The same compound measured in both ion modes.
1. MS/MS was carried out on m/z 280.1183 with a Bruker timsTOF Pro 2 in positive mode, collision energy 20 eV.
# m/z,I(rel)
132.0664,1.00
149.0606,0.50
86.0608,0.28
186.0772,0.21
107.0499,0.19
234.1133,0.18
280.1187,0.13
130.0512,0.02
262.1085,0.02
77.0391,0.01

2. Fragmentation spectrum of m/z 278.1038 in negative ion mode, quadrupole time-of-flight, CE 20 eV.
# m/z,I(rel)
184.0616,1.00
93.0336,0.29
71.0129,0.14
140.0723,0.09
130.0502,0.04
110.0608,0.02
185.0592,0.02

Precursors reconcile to 279.1110 from 280.1183 as [M+H]+; 279.1111 from 278.1038 as [M-H]-.
- Write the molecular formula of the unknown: C14H17NO5
- What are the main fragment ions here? from the [M-H]- precursor, 184.0616 C8H10NO4-, 140.0723 C7H10NO2-, 130.0502 C5H8NO3-, 93.0336 C6H5O-, 71.0129 C3H3O2-
- Report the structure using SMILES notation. O=C(O)C1COCCN1C(=O)CCOc1ccccc1
